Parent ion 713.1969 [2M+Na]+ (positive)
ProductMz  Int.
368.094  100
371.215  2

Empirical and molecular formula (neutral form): C18H19NO4S
What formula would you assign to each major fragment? 368.094 C18H19NNaO4S+
Instrument: Bruker timsTOF Pro 2
Which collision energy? 40 eV
Collision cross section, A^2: 241.6
